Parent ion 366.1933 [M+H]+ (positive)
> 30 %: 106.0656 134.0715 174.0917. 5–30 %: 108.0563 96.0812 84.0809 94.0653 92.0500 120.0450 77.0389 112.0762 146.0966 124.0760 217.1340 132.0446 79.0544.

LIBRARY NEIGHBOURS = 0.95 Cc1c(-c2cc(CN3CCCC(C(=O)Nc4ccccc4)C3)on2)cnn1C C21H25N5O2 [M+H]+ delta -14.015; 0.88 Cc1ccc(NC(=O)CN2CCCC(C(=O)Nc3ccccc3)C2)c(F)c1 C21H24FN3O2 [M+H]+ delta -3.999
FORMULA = C20H23N5O2
SMILES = C1CCC(C(=O)Nc2ccccc2)CN1Cc1cc(-c2cnn(C)c2)no1
INSTRUMENT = Bruker timsTOF Pro 2
COLLISION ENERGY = 60 eV
CCS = 198.9
